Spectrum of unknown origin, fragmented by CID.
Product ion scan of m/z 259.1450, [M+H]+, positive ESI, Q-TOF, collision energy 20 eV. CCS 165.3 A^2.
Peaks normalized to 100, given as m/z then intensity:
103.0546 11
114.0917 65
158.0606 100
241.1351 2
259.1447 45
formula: C15H18N2O2
smiles: OC1CCCN(Cc2ncc(-c3ccccc3)o2)C1
